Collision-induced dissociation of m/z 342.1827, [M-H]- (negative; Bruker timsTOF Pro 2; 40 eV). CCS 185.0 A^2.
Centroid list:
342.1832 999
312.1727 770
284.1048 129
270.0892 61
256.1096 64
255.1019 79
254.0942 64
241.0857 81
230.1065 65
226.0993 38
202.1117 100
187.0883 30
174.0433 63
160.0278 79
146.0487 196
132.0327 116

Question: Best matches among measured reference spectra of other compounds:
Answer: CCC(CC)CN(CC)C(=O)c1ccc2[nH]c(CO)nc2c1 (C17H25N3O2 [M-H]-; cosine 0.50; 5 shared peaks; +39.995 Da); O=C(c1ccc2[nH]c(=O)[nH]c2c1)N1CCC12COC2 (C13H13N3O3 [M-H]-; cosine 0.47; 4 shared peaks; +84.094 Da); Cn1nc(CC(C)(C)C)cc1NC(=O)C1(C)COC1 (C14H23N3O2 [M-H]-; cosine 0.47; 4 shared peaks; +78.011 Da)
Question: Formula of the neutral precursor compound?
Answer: C19H25N3O3
Question: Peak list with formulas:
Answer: 312.1727 C18H22N3O2-, 284.1048 C15H14N3O3-, 146.0487 C8H6N2O-
Question: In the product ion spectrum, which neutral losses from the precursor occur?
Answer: CH2O (formaldehyde) to 312.1727
Question: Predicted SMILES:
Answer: CC(C)(C)Cn1c(=O)[nH]c2cccc(C(=O)N3CCC4(COC4)C3)c21
